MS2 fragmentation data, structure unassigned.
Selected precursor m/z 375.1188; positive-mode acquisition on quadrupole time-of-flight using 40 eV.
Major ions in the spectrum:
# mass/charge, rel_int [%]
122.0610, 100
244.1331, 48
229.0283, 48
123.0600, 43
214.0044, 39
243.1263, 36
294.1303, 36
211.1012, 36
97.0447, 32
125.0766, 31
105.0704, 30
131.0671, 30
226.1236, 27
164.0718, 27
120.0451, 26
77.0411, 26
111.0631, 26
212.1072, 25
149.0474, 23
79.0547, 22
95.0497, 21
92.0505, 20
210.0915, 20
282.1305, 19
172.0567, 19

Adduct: [M+H]+
Chemical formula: C16H20F2N2O4S
SMILES: COc1ccc(S(N)(=O)=O)cc1NC(=O)CC12CCCCC1C2(F)F
Compound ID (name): 2-{7,7-difluorobicyclo[4.1.0]heptan-1-yl}-N-(2-methoxy-5-sulfamoylphenyl)acetamide
